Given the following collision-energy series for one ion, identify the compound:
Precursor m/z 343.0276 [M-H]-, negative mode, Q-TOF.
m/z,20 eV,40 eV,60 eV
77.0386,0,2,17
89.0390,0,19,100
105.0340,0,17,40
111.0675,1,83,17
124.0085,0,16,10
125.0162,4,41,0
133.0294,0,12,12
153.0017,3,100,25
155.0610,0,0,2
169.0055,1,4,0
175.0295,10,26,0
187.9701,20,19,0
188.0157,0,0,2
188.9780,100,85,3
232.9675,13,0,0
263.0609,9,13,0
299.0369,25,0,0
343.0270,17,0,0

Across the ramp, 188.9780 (C7H6ClO2S-) is the base peak at the low end and 89.0390 (C7H5-) at the high end.
{"fragments": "299.0369 C11H12ClN4O2S-; 263.0609 C11H11N4O2S-; 232.9675 C8H6ClO4S-; 188.9780 C7H6ClO2S-; 175.0295 C4H7N4O2S-; 153.0017 C7H5O2S-; 133.0294 C8H5O2-; 125.0162 C7H6Cl-", "formula": "C12H13ClN4O4S", "smiles": "Cc1c(Cl)cc(S(=O)(=O)Nc2nnn(C)c2C)cc1C(=O)O"}
